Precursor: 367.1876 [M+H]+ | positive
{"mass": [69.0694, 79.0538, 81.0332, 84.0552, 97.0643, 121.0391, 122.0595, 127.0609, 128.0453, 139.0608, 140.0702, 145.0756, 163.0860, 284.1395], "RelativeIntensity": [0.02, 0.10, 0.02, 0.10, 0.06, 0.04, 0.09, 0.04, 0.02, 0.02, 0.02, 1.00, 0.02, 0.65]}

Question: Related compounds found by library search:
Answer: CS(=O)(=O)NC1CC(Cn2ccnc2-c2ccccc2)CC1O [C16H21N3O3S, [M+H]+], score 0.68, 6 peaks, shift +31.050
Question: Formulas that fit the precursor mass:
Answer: C19H22N6O2 (-0.3 ppm), C10H24FN10O2P (-0.6 ppm), C17H31ClO6 (-1.6 ppm), C14H25F3N6S (-2.8 ppm); 30 CHNOPSFCl formulas within 5 ppm
Question: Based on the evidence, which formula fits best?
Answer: C19H22N6O2
Question: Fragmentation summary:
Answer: 284.1395 C16H18N3O2+, 145.0756 C9H9N2+, 127.0609 C4H7N4O+, 122.0595 C7H8NO+, 97.0643 C6H9O+, 84.0552 C3H6N3+, 79.0538 C6H7+
Question: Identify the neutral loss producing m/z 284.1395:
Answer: C3H5N3
Question: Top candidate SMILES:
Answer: n1ccn(CC2CC(O)C(NC(=O)c3ncnn3C)C2)c1-c1ccccc1
Question: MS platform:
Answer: Orbitrap ID-X
Question: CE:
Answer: NCE 45%
